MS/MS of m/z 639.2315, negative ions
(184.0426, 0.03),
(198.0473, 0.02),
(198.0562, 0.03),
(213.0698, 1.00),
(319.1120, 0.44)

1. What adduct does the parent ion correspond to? [2M-H]-
2. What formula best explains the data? C16H20N2O3S
3. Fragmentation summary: 319.1120 C16H19N2O3S-; 213.0698 C9H13N2O2S-; 184.0426 C8H10NO2S-
4. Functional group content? phenol, aniline nitrogen, sulfonamide, benzene ring
5. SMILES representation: Cc1ccc(S(=O)(=O)NCc2ccc(O)cc2)cc1N(C)C
6. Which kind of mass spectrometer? Bruker timsTOF Pro 2
7. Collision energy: 60 eV
8. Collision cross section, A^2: 248.7
